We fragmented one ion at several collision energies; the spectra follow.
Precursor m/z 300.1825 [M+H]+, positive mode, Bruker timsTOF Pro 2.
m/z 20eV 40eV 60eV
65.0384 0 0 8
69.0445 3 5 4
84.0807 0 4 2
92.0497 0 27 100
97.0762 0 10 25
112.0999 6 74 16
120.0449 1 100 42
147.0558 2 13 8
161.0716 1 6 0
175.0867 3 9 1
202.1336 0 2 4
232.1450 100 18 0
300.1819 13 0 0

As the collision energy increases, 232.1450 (C13H18N3O+) gives way to 92.0497 (C6H6N+) as the dominant ion.
- Annotated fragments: 232.1450 C13H18N3O+; 147.0558 C8H7N2O+; 120.0449 C7H6NO+; 112.0999 C6H12N2+; 97.0762 C5H9N2+; 92.0497 C6H6N+
- Identify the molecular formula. C16H21N5O
- Structure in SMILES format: CCN1CCN(C(=O)c2ccc(C)nc2)CC1c1ncc[nH]1
